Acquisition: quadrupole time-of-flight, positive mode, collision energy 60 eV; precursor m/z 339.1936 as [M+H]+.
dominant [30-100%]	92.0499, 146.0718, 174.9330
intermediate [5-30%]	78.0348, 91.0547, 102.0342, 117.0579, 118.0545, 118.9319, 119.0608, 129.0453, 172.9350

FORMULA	C18H22N6O
SMILES	Cc1nn(CC(=O)N2CCCC(c3ccnn3C)C2)c2ncccc12
